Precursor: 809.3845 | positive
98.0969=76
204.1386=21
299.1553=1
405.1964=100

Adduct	[2M+H]+
Formula	C20H28N4O3S
Precursor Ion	C40H57N8O6S2+
Fragments	204.1386 C13H18NO+, 98.0969 C6H12N+
Smiles	CN1CCC(Oc2ccc(CNS(=O)(=O)c3cn4c(n3)CCCC4)cc2)CC1
Name	N-({4-[(1-methylpiperidin-4-yl)oxy]phenyl}methyl)-5H,6H,7H,8H-imidazo[1,2-a]pyridine-2-sulfonamide
Instrument	Bruker timsTOF Pro 2
Collision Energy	40 eV
Ccs	281.7
